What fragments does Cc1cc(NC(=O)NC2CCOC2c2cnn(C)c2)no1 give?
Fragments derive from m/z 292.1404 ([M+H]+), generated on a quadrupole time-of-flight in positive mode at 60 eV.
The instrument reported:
- 77.038  20
- 80.050  49
- 82.065  20
- 83.060  24
- 94.065  26
- 95.060  100
- 105.045  21
- 107.061  35
- 109.076  28
- 118.053  25
- 121.076  26
- 125.034  23
Collision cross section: 167.1
